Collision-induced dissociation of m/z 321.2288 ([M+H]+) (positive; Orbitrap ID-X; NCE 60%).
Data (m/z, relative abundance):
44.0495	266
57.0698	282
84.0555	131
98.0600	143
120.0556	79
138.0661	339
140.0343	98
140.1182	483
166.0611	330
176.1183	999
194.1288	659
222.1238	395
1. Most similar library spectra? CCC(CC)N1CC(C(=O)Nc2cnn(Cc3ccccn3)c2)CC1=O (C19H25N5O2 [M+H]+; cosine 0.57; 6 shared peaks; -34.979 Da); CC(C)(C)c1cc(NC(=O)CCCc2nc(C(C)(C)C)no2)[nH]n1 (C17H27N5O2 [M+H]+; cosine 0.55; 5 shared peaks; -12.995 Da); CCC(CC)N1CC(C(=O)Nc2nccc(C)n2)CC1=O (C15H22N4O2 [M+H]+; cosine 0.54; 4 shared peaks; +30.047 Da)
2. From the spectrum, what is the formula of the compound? C17H28N4O2
3. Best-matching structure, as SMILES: CN1CC(C(=O)Nc2cc(C(C)(C)C)nn2C(C)(C)C)CC1=O
